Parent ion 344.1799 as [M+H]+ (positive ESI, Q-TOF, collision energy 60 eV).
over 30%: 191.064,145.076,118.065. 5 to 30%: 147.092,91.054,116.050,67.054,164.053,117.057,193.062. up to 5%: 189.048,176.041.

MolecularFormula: C19H25N3OS
Structure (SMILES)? Cc1nc(SCC(=O)NCCC2=CCCCC2)c(C#N)c(C)c1C
